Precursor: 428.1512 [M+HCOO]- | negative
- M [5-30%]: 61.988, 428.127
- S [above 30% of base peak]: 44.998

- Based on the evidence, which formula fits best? C19H27Cl2N3O
- Structure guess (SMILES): C1(CNC(=O)N2CCC(CN(C)C)CC2)CC1c1ccc(Cl)cc1Cl
- Instrument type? Orbitrap ID-X
- Collision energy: NCE 20%
